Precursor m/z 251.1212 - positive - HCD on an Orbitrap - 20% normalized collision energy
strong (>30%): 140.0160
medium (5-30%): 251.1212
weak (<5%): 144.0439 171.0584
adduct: [M+H-H2O]+
neutral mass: 268.1245
formula: C13H20N2O2S
fragments: 140.0160 C6H6NOS+
rdbe: 5
smiles: CN(CC1(O)CCCC1)C(=O)CCc1cscn1
